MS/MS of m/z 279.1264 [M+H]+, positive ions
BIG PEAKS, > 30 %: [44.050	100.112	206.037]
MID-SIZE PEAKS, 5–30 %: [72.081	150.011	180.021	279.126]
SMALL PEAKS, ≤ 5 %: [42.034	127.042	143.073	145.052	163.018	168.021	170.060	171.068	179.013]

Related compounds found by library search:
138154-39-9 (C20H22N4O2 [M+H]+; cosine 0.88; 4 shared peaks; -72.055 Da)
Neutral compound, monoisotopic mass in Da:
278.1186
Formula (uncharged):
C15H19ClN2O
Write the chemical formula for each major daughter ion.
206.037 C11H9ClNO+; 180.021 C9H7ClNO+; 100.112 C6H14N+; 72.081 C4H10N+; 44.050 C2H6N+
Groups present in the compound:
tertiary amine, benzene ring, pyridine, aryl chloride
Tentative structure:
CCN(CC)CCOc1ccc(Cl)c2cccnc12
MS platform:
Orbitrap ID-X, MSn scans merged into one pseudo-MS2
Energy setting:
stepped or merged NCE 15/20/30/40/60
